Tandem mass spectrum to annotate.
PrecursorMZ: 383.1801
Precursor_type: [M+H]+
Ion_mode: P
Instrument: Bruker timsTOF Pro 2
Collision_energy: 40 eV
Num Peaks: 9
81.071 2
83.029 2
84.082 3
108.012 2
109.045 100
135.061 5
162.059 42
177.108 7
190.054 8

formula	C19H27FN2O3S
groups	amide; sulfonamide; benzene ring; piperidine; aryl fluoride
smiles	CS(=O)(=O)N1CCCC(C(=O)NC(c2ccc(F)cc2)C2CCCC2)C1
name	N-[cyclopentyl(4-fluorophenyl)methyl]-1-methanesulfonylpiperidine-3-carboxamide
